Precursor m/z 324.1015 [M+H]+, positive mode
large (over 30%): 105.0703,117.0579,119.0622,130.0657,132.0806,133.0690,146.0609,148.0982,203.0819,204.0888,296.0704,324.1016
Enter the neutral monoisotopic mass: 323.0940. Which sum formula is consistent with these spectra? C14H17N3O4S. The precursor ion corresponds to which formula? C14H18N3O4S+. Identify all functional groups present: imide, aniline nitrogen, sulfonamide, benzene ring. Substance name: N-[4-(2,6-dioxopiperidin-4-yl)phenyl]azetidine-1-sulfonamide. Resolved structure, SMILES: O=C1CC(c2ccc(NS(=O)(=O)N3CCC3)cc2)CC(=O)N1. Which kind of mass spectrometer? Bruker timsTOF Pro 2. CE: 20/40/60 eV combined. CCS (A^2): 166.5.
